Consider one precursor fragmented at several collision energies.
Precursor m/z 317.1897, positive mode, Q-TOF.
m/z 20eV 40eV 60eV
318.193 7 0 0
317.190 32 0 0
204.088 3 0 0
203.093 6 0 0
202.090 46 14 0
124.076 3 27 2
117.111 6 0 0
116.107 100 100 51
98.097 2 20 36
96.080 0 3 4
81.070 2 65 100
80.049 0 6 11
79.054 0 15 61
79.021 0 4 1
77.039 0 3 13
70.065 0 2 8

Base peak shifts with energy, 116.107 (C6H14NO+) first, then 81.070 (C6H9+) at the top of the ramp.
ADDUCT: [M+H]+
FRAGMENTS: 202.090 C9H16NO2S+, 124.076 C7H10NO+, 116.107 C6H14NO+, 98.097 C6H12N+, 81.070 C6H9+, 80.049 C5H6N+, 79.054 C6H7+, 77.039 C6H5+
FORMULA: C15H28N2O3S
SMILES: CCS(=O)C1CCCCC1NC(=O)N1CCCC(CO)C1
